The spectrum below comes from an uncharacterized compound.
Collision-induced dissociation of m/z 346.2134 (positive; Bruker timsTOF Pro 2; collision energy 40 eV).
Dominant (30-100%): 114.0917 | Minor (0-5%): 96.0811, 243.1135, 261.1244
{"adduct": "[M+H]+", "formula": "C19H27N3O3", "smiles": "N(C(=O)CN1CCC(O)CC1)c1ccccc1C(=O)NC1CCCC1"}
